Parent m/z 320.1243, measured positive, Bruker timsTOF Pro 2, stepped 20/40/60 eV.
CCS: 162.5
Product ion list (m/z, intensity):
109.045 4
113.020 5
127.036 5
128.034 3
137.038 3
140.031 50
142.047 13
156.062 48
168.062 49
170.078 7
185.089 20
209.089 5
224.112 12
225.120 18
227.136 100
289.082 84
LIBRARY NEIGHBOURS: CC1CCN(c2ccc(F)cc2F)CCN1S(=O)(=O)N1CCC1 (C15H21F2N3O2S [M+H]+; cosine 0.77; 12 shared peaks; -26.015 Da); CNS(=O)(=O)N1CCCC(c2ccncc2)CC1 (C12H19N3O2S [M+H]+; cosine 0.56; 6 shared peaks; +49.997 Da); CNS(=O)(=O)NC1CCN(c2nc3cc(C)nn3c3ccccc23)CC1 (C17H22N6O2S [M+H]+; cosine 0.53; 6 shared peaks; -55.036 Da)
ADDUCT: [M+H]+
NEUTRAL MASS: 319.1166
FORMULA: C13H19F2N3O2S
FRAGMENTS: 289.082 C12H15F2N2O2S+; 227.136 C12H17F2N2+; 140.031 C7H4F2N+
NEUTRAL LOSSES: CH5N (methylamine) to 289.082
SMILES: CNS(=O)(=O)N1CCN(c2ccc(F)cc2F)CCC1C
NAME: 4-(2,4-difluorophenyl)-N,7-dimethyl-1,4-diazepane-1-sulfonamide
